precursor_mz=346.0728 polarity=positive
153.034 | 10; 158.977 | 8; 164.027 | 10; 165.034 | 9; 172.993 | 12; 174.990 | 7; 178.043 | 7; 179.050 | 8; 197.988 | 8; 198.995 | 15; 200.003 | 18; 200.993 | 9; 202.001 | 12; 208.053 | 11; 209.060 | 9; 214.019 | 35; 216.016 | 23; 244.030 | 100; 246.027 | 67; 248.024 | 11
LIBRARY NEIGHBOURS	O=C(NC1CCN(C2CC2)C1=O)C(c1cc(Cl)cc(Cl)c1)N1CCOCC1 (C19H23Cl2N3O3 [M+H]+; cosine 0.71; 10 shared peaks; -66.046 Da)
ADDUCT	[M+H]+
FORMULA	C14H17Cl2N3O3
FRAGMENTS	244.030 C11H12Cl2NO+; 214.019 C10H10Cl2N+; 200.003 C9H8Cl2N+
SMILES	NC(=O)NC(=O)CCN1CCOC(c2ccc(Cl)c(Cl)c2)C1
INSTRUMENT	Bruker timsTOF Pro 2
COLLISION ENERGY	40 eV
CCS	184.2
